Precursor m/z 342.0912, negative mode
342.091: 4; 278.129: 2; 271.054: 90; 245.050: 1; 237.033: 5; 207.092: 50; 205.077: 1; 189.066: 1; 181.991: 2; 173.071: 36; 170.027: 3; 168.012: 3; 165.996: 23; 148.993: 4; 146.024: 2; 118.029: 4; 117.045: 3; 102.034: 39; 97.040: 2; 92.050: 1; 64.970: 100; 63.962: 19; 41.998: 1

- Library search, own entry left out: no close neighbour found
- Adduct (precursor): [M-H]-
- Formula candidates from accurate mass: C20H13F4N (+0.2 ppm), C11H18N7O2PS (+1.3 ppm), C17H17N3O3S (-1.7 ppm), C17H15ClFN5 (-4.4 ppm), C7H18ClF4N7S (+4.6 ppm); 40 CHNOPSFCl formulas within 5 ppm
- Candidate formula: C17H17N3O3S
- Note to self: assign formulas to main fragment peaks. 237.033 C10H9N2O3S-; 173.071 C10H9N2O-; 165.996 C7H4NO2S-; 148.993 C7H3NOS-; 64.970 HO2S-; 63.962 O2S-
- Annotated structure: CCc1nnc(-c2cccc(S(=O)(=O)NCc3ccccc3)c2)o1
- Instrument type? Orbitrap ID-X
- Which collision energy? NCE 45
